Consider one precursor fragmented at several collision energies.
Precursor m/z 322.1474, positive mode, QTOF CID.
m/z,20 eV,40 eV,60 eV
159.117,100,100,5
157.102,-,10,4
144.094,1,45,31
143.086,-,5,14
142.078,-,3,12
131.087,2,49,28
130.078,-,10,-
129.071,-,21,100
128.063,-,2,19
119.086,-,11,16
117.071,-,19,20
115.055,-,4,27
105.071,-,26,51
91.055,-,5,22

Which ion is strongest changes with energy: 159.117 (C12H15+) at the low end, 129.071 (C10H9+) at the high end.
Precursor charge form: [M+H]+. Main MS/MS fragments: 159.117 C12H15+, 157.102 C12H13+, 144.094 C11H12+, 143.086 C11H11+, 142.078 C11H10+, 131.087 C10H11+, 129.071 C10H9+, 128.063 C10H8+. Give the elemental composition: C17H23NO3S. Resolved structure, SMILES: Cc1cccc2c1CC(C)(C)N(C(=O)CS(=O)(=O)C1CC1)C2. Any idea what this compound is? 2-(cyclopropanesulfonyl)-1-(3,3,5-trimethyl-1,2,3,4-tetrahydroisoquinolin-2-yl)ethan-1-one.
